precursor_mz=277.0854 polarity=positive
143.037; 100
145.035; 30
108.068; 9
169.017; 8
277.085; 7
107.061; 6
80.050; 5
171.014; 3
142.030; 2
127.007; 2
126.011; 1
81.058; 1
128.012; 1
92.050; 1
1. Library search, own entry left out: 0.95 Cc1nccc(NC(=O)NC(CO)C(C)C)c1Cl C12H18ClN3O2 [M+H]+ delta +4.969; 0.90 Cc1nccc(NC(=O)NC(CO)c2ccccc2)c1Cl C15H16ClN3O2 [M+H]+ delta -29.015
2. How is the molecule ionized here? [M+H]+
3. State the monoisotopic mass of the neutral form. 276.0778
4. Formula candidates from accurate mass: C13H13ClN4O (+1.2 ppm), C9H14FN4O3P (-2.3 ppm), C12H17ClO5 (+6.1 ppm), C6H15F2N4O4P (-6.4 ppm); 43 CHNOPSFCl formulas within 10 ppm
5. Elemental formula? C13H13ClN4O
6. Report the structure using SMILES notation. Cc1nccc(NC(=O)NCc2ccncc2)c1Cl
7. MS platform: Bruker timsTOF Pro 2
8. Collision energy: 20/40/60 eV combined
9. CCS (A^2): 166.1
